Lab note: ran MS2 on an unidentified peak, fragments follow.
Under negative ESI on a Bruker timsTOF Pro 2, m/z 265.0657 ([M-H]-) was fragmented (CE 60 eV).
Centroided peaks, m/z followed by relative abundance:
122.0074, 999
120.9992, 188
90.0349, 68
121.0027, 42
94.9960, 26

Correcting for [M-H]-, the parent compound comes out at 265.0657 + 1.0073 = 266.0730 Da.
Mass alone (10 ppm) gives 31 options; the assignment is C12H14N2O3S, error +1.7 ppm, RDBE 7.
Interpretation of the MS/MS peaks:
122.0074 C6H4NS-, loss of C6H9NO3
120.9992 C6H3NS-, loss of C6H10NO3
90.0349 C6H4N-, loss of C6H9NO3S
Bond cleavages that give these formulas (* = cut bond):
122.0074 *c1cc2sccc2[nH]1
120.9992 *c1cc2sccc2[nH]1
This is rac-N-{[(3R,4R)-4-hydroxyoxolan-3-yl]methyl}-4H-thieno[3,2-b]pyrrole-5-carboxamide (C12H14N2O3S): O=C(NCC1COCC1O)c1cc2sccc2[nH]1
